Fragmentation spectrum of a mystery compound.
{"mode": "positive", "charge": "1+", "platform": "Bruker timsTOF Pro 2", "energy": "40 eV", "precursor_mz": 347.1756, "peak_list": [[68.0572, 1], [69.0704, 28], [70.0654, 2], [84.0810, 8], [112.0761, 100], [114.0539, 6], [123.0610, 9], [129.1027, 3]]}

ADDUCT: [M+H]+
FRAGMENTS: 112.0761 C6H10NO+; 84.0810 C5H10N+; 69.0704 C5H9+
FORMULA: C14H26N4O4S
RDBE: 4
NAME: 4-{[4-(piperidine-1-carbonyl)piperazin-1-yl]sulfonyl}morpholine
SMILES: O=C(N1CCCCC1)N1CCN(S(=O)(=O)N2CCOCC2)CC1
